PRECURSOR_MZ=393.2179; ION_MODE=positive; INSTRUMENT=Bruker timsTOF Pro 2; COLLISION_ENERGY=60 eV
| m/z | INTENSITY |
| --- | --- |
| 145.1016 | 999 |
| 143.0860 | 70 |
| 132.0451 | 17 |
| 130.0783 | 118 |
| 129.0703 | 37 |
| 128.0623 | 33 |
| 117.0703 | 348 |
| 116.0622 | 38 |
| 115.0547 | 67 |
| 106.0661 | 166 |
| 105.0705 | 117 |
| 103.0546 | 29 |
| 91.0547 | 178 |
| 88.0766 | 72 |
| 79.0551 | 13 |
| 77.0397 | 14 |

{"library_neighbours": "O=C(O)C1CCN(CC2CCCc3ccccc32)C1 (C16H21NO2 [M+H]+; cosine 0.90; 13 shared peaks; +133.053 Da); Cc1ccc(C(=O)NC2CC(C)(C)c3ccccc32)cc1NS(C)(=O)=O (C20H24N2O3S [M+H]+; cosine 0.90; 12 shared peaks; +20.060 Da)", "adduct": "[M+H]+", "candidate_formulas": "C24H28N2O3 (+1.6 ppm), C19H37ClN2S2 (+5.0 ppm), C17H33FN4OS2 (+6.7 ppm), C22H27F3N2O (+7.8 ppm); 64 CHNOPSFCl formulas within 10 ppm", "formula": "C24H28N2O3", "precursor_ion": "C24H29N2O3+", "fragments": "145.1016 C11H13+, 143.0860 C11H11+, 130.0783 C10H10+, 117.0703 C9H9+, 106.0661 C7H8N+, 105.0705 C8H9+, 91.0547 C7H7+, 88.0766 C4H10NO+", "groups": "amide, benzene ring, morpholine", "smiles": "CC1(C(=O)Nc2ccc(CC(=O)N3CCOCC3)cc2)CCCc2ccccc21"}
